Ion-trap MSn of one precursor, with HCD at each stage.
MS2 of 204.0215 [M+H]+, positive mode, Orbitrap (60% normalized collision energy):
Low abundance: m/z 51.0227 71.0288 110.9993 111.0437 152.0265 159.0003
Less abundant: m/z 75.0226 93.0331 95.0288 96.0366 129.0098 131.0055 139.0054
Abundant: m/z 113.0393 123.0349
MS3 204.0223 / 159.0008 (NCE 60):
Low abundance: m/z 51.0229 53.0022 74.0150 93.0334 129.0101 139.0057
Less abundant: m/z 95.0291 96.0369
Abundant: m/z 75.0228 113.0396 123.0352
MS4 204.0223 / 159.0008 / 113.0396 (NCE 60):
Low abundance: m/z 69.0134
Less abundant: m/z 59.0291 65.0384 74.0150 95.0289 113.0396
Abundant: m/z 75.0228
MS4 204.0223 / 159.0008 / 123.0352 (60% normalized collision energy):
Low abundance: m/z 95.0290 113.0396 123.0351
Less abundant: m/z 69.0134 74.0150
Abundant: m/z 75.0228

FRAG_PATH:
C8H8ClFNO2+, minus CH3NO gives C7H5ClFO+
Molecular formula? C8H7ClFNO2
Molecular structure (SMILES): NC(C(=O)O)c1ccc(Cl)c(F)c1
